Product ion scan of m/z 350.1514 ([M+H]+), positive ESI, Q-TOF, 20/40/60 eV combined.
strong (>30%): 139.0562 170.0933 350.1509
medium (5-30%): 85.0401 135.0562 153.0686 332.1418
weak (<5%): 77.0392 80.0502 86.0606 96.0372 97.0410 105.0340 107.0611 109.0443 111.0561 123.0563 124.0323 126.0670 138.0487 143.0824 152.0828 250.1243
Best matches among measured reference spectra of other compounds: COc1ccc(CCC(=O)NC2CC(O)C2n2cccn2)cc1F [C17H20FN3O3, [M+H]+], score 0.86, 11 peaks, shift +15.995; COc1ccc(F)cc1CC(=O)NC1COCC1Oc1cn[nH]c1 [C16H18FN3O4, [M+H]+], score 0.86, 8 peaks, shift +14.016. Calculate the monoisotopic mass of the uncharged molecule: 349.1438. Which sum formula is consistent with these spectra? C17H20FN3O4. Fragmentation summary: 332.1418 C17H19FN3O3+; 139.0562 C8H8FO+; 85.0401 C3H5N2O+. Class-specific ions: 109.0443 = fluorobenzyl. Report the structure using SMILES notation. [nH]1cc(OC2COCC2NC(=O)CCc2ccc(OC)c(F)c2)cn1. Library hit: 3-(3-fluoro-4-methoxyphenyl)-N-[(3S,4S)-4-(1H-pyrazol-4-yloxy)oxolan-3-yl]propanamide.
